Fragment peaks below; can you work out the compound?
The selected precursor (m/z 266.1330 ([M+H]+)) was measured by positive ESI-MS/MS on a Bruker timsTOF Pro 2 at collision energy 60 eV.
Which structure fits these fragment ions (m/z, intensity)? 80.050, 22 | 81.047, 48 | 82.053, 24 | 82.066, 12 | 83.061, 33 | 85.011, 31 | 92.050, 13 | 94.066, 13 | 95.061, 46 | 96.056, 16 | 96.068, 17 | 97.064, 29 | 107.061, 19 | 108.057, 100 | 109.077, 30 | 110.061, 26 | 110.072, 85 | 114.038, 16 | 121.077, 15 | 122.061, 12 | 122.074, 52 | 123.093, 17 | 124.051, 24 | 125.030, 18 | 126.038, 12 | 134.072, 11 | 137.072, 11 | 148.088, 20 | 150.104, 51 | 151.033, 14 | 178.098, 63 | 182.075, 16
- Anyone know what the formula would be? C13H19N3OS
- Which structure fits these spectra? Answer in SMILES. C=C(C)CSC1CCCN(c2cnn(C)c2)C1=O
